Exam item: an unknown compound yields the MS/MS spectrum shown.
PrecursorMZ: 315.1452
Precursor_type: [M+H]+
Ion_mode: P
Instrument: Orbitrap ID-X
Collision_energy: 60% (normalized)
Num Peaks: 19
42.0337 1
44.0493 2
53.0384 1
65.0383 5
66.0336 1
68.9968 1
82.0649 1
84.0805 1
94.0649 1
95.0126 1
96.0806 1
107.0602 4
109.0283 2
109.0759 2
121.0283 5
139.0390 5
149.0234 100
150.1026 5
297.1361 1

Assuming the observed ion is [M+H]+, M is 315.1452 - 1.0073 = 314.1379 Da.
Even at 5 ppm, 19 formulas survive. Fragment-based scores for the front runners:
C16H18N4O3 +0.1 ppm, 100%
C14H20F2N4S +0.8 ppm, 94%
C13H19FN4O4 -3.5 ppm, 100%
Fragment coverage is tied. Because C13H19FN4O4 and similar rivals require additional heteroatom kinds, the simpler C16H18N4O3 is chosen (+0.1 ppm; RDBE 10).
My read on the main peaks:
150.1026 C8H12N3+, loss of C8H7NO3
149.0234 C8H5O3+, loss of C8H14N4
121.0283 C7H5O2+, loss of C9H14N4O
107.0602 C6H7N2+, loss of C10H12N2O3
65.0383 C5H5+, loss of C11H14N4O3
In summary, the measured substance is Cc1cc(N(C)C)nc(CNC(=O)c2ccc3c(c2)OCO3)n1, of composition C16H18N4O3.
